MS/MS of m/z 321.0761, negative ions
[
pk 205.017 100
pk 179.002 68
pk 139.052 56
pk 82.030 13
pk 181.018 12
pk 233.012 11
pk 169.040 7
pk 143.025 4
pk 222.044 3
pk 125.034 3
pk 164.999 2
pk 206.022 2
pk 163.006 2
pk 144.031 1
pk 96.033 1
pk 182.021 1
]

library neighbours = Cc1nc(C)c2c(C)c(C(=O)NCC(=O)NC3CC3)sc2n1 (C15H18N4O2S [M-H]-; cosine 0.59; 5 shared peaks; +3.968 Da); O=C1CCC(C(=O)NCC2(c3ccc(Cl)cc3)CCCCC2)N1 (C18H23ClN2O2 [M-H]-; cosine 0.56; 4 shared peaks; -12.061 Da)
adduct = [M-H]-
neutral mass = 322.0833
formula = C14H15ClN4O3
smiles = Cn1c(CNc2cc(Cl)ccc2C(N)=O)cc(=O)n(C)c1=O
instrument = Bruker timsTOF Pro 2
collision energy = 40 eV
ccs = 173.8
